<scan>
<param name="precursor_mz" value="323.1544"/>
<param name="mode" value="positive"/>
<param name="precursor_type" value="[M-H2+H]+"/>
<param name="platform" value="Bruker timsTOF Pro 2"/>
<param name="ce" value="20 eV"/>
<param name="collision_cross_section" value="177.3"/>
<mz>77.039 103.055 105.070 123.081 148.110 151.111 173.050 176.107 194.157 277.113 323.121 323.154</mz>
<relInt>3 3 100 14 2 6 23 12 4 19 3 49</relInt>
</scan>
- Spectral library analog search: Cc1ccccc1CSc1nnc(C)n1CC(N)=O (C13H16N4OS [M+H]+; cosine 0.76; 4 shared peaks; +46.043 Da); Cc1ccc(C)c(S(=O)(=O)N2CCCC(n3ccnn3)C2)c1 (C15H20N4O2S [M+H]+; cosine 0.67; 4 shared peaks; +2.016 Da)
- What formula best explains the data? C15H24N4O2S
- Annotated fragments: 277.113 C13H17N4OS+, 173.050 C5H9N4OS+, 105.070 C8H9+
- Can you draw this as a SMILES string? CCOC1CC(N(C)CC(=O)Nc2nncs2)C12CCCC2
